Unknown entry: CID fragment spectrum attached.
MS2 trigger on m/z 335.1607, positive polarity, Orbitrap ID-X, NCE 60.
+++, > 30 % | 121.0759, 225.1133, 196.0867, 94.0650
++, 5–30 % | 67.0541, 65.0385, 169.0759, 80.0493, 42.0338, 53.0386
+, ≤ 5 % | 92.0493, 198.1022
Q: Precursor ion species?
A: [M+H]+
Q: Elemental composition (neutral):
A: C18H18N6O
Q: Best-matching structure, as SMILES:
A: c1cncc(-c2nc3c(c(NCc4nc(C5CC5)no4)n2)CCC3)c1
